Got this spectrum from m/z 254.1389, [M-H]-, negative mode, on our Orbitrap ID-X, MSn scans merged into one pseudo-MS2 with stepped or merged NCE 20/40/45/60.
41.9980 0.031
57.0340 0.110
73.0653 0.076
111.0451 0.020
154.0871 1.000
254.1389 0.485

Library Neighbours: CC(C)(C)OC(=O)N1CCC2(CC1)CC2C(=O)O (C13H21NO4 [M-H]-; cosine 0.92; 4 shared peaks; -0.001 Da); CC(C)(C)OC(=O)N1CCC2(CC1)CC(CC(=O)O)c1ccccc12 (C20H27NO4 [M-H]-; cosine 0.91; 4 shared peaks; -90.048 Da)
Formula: C13H21NO4
Precursor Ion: C13H20NO4-
Fragments: 154.0871 C8H12NO2-; 73.0653 C4H9O-; 57.0340 C3H5O-; 41.9980 CNO-
Diagnostic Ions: 41.9980 = cyanate
Smiles: CC(C)(C)OC(=O)N1CC2CCCC2(C(=O)O)C1
